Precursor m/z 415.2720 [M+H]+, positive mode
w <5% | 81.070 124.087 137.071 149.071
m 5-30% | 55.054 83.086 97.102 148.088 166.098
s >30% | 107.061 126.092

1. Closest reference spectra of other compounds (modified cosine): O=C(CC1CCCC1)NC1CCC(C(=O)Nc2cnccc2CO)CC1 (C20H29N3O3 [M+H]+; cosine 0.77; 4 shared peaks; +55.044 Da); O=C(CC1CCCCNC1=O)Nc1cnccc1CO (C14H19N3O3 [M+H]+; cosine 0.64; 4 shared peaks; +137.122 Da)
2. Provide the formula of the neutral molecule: C23H34N4O3
3. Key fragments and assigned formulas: 126.092 C7H12NO+; 107.061 C6H7N2+; 55.054 C4H7+
4. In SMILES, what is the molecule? CC(=O)Nc1ccc(CNC(=O)C2CCC(NC(=O)CC3CCCCC3)CC2)cn1
5. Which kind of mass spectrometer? Orbitrap ID-X
6. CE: NCE 60
